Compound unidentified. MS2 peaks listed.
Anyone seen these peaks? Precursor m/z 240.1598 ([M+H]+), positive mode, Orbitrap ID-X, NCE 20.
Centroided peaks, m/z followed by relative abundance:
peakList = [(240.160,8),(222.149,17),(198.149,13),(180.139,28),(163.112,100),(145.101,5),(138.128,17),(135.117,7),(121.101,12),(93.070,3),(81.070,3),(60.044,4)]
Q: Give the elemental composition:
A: C13H21NO3
Q: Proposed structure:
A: CCCC=CC=CCC(CC(=O)O)NC(C)=O
Q: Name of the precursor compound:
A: (5E,7E)-3-acetamidoundeca-5,7-dienoic acid
